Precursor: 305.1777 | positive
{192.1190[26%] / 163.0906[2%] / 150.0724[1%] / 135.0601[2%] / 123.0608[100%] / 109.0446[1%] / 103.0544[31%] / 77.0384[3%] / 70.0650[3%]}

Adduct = [M+H]+
Neutral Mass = 304.1699
Formula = C16H21FN4O
Diagnostic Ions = 77.0384 = phenyl
Groups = tertiary amine, benzene ring, aryl fluoride
Smiles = CN(C)c1noc(CN(CCc2cccc(F)c2)C2CC2)n1
Instrument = Bruker timsTOF Pro 2
Collision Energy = 40 eV
Ccs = 167.4
